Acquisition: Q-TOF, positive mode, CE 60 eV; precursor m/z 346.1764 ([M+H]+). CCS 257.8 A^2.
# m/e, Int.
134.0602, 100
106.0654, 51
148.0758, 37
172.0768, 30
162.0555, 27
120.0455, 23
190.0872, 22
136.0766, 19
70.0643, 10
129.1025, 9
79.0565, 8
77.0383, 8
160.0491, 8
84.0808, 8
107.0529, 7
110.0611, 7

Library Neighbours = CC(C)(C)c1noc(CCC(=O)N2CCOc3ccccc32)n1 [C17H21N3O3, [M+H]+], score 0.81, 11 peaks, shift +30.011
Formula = C18H23N3O4
Smiles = O=C(CCC(=O)N1CCOc2ccccc21)NC1CCCCNC1=O
